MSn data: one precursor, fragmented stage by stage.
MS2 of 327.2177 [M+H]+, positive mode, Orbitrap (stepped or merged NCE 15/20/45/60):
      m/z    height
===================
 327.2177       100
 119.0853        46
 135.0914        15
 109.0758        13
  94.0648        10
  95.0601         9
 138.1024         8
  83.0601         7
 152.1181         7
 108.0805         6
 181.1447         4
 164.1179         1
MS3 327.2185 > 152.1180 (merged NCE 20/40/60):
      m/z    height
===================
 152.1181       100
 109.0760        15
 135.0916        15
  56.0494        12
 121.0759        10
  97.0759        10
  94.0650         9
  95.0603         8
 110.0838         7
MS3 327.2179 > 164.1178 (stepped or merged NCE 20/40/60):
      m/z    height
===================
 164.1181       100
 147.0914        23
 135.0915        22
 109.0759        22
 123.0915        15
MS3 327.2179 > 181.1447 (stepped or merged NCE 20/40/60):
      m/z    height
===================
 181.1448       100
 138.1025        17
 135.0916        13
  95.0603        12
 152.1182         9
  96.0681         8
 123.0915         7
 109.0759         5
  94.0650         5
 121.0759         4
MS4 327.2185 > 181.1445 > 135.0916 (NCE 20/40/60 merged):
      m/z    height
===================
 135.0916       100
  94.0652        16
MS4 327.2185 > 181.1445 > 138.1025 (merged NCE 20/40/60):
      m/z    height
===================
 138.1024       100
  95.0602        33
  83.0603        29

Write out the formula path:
C19H27N4O+ -(C11H13NO)-> C8H14N3+
C19H27N4O+ -(C10H13NO)-> C9H14N3+
C19H27N4O+ -(C10H10O)-> C9H17N4+ -(CH6N2)-> C8H11N2+
C19H27N4O+ -(C10H10O)-> C9H17N4+ -(C2H5N)-> C7H12N3+
What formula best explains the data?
C19H26N4O
Q: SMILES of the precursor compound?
CCc1cccc(CC(=O)NCC2CNCC2c2cncn2C)c1
